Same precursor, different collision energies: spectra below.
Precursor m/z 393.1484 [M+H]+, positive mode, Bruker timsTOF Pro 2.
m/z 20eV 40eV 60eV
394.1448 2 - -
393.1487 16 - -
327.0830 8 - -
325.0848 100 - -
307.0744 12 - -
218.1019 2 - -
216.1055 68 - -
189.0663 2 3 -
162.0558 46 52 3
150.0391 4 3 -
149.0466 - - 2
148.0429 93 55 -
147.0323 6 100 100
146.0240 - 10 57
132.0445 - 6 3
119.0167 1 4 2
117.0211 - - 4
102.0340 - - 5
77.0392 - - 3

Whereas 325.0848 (C14H17N2O5S+) is the most intense fragment under gentle conditions, 147.0323 (C8H5NO2+) prevails under harsh ones.
FRAGMENTS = 325.0848 C14H17N2O5S+, 307.0744 C14H15N2O4S+, 216.1055 C10H18NO2S+, 162.0558 C9H8NO2+, 148.0429 C5H10NO2S+, 147.0323 C8H5NO2+, 146.0240 C8H4NO2+
FORMULA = C19H24N2O5S
NAME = 2-(4-cyano-2-methoxyphenoxy)-N-cyclopentyl-N-(1,1-dioxo-1lambda6-thiolan-3-yl)acetamide
SMILES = COc1cc(C#N)ccc1OCC(=O)N(C1CCCC1)C1CCS(=O)(=O)C1
